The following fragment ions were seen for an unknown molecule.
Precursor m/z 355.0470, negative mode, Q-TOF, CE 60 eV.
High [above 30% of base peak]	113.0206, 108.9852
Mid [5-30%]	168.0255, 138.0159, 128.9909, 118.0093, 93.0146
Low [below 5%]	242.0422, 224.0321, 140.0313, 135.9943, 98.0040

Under [M-H]-, neutral M equals 355.0470 + 1.0073 = 356.0543 Da.
Taking C16H12ClF3N2O2 from the 145 candidates at 10 ppm (+0.9 ppm error, RDBE 10).
My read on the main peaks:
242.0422 C14H6F2NO-, loss of C2H5ClFNO
140.0313 C7H4F2N-, loss of C9H7ClFNO2
138.0159 C7H2F2N-, loss of C9H9ClFNO2
128.9909 C6H3ClF-, loss of C10H8F2N2O2
118.0093 C7HFN-, loss of C9H10ClF2NO2
113.0206 C6H3F2-, loss of C10H8ClFN2O2
108.9852 C6H2Cl-, loss of C10H9F3N2O2
93.0146 C6H2F-, loss of C10H9ClF2N2O2
Bond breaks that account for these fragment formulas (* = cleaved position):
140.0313 *NC(*)c1ccc(F)c(F)c1
138.0159 *NC(*)c1ccc(F)c(F)c1
128.9909 *c1ccc(Cl)cc1F
113.0206 *c1ccc(F)c(F)c1
Pretty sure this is CNC(=O)C(NC(=O)c1ccc(Cl)cc1F)c1ccc(F)c(F)c1 - formula checks out as C16H12ClF3N2O2.
Stereochemistry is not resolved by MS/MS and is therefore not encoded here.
